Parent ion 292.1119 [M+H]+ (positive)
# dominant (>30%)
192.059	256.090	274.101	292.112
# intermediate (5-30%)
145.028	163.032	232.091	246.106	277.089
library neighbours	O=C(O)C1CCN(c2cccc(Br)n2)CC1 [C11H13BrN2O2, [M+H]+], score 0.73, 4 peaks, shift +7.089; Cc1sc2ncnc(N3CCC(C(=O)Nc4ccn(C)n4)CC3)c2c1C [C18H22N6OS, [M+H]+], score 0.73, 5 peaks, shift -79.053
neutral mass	291.1041
formula	C14H17N3O2S
instrument	Orbitrap ID-X
collision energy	45% (normalized)
